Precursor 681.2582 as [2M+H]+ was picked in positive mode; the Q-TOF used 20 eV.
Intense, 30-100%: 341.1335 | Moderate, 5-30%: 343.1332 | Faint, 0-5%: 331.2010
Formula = C16H21FN2O3S
